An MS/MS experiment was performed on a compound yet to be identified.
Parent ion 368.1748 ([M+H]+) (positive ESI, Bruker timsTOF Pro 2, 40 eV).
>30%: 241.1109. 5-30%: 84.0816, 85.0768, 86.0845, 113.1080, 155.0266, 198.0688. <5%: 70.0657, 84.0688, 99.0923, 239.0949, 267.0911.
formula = C18H26ClN3O3
smiles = O=C(NC1CCOCC1)N1CCN(CCOc2ccccc2Cl)CC1
